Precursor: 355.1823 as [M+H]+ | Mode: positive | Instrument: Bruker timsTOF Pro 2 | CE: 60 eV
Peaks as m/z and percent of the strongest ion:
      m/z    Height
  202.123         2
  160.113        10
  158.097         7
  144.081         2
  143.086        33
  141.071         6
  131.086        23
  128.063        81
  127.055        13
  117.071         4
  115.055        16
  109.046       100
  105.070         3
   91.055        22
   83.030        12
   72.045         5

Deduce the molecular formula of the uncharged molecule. C21H23FN2O2
Which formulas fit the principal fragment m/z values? 109.046 C7H6F+; 72.045 C3H6NO+
Which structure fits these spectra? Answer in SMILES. CC(=O)N1CCC(C(=O)NCc2ccc(F)cc2)(c2ccccc2)CC1
